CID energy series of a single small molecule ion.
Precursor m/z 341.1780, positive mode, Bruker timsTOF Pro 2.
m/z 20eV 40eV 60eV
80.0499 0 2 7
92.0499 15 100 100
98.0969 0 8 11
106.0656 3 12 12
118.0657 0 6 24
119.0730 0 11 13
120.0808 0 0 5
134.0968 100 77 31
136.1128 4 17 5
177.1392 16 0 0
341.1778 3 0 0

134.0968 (C9H12N+) dominates at low energy and 92.0499 (C6H6N+) at high energy.
1. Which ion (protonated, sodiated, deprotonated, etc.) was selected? [M+H]+
2. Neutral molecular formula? C19H21FN4O
3. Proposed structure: CC(C)C(c1cccnc1)N(C)Cc1nc(-c2ccc(F)cc2)no1
4. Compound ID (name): {[3-(4-fluorophenyl)-1,2,4-oxadiazol-5-yl]methyl}(methyl)[2-methyl-1-(pyridin-3-yl)propyl]amine
